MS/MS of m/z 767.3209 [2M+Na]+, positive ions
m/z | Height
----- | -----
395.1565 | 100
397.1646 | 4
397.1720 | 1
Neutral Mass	372.1661
Formula	C18H23F3N2O3
Instrument	Bruker timsTOF Pro 2
Collision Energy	40 eV
Ccs	262.8
